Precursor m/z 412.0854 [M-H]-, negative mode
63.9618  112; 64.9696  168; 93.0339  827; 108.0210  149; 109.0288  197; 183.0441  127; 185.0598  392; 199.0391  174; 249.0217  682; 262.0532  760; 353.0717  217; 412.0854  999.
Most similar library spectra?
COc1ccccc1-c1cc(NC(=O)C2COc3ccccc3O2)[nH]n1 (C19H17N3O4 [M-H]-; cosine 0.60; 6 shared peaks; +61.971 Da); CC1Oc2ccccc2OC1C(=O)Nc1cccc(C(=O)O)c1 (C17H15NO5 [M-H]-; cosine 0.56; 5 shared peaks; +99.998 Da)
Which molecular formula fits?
C21H19NO6S
Determine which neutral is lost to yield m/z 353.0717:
C2H3O2
Notes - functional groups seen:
carboxylic acid; methoxy; sulfonamide; benzene ring
Suggested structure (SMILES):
c1cc(CNS(=O)(=O)c2ccc(Oc3ccccc3OC)cc2)ccc1C(=O)O
Which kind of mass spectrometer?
Orbitrap ID-X
Collision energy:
merged NCE 20/45/60
